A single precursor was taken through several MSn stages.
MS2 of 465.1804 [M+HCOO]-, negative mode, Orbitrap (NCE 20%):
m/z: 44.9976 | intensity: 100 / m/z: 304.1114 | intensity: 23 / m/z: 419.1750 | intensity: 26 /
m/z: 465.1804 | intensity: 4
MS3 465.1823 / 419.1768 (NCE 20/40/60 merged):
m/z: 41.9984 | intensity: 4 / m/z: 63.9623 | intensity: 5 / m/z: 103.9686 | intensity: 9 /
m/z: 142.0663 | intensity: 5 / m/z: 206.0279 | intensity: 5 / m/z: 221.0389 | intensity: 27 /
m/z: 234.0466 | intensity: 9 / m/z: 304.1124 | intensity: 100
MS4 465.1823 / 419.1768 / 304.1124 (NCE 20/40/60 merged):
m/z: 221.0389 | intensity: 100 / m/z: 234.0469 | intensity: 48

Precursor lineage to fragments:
C21H29N4O6S-, minus CH2O2 gives C20H27N4O4S-, minus C5H9NO2 gives C15H18N3O2S-
Q: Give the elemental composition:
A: C20H28N4O4S
Q: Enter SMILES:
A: COCCCNC(=O)NC1CCN(C2=NS(=O)(=O)C(c3ccccc3)=C2C)CC1
Q: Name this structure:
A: 1-(3-METHOXYPROPYL)-3-[1-(4-METHYL-1,1-DIOXIDO-5-PHENYL-3-ISOTHIAZOLYL)-4-PIPERIDINYL]UREA
